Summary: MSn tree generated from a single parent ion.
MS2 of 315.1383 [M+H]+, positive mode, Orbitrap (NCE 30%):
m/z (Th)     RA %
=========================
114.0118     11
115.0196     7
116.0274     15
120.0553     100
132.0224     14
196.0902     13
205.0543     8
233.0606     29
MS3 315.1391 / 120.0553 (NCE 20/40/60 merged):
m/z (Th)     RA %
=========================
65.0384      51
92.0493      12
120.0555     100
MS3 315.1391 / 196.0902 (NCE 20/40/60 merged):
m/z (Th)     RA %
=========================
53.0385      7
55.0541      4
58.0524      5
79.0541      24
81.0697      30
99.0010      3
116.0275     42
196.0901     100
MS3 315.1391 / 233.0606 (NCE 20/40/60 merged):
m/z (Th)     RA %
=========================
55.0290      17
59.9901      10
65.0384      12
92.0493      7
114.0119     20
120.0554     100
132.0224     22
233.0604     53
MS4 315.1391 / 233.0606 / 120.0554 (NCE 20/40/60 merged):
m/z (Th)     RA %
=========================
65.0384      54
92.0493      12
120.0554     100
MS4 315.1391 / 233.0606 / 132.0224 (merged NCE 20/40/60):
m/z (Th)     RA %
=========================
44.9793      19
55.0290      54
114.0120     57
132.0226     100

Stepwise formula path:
C15H19N6S+, minus C9H13N3S gives C6H6N3+
C15H19N6S+, minus C6H5N3 gives C9H14N3S+
C15H19N6S+, minus C6H10 gives C9H9N6S+, minus C3H3N3S gives C6H6N3+
Write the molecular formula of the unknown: C15H18N6S. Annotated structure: S=c1[nH]nc(Cn2nnc3ccccc32)n1C1CCCCC1.
